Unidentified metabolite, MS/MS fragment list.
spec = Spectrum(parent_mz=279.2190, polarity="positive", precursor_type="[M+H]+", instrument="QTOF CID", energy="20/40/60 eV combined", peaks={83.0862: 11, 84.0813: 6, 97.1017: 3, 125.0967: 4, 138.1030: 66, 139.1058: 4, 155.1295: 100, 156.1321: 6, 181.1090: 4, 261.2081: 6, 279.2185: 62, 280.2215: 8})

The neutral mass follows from [M+H]+ as 279.2190 - 1.0073 = 278.2117 Da.
Formula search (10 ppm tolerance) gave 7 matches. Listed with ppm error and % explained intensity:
C12H27FN4O2 -0.3 ppm, 15%
C13H31N2O2P -2.1 ppm, 90%
C15H26N4O +3.8 ppm, 92%
C8H23FN10 +9.4 ppm, 59%
Chosen: C15H26N4O. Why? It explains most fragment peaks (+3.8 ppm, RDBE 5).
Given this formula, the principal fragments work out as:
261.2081 C15H25N4+, loss of water (H2O)
181.1090 C8H13N4O+, loss of C7H14
155.1295 C7H15N4+, loss of C8H12O
138.1030 C7H12N3+, loss of C8H15NO
125.0967 C8H13O+, loss of C7H14N4
84.0813 C5H10N+, loss of C10H17N3O
83.0862 C6H11+, loss of C9H16N4O
Substructure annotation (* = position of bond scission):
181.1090 *C(=O)NCc1n[nH]c(C(C)(C)C)n1
155.1295 *NCc1n[nH]c(C(C)(C)C)n1
138.1030 *Cc1n[nH]c(C(C)(C)C)n1
125.0967 *C(=O)CC(C)(C)C1CC1
Annotation: CC(C)(C)c1nc(CNC(=O)CC(C)(C)C2CC2)n[nH]1, C15H26N4O
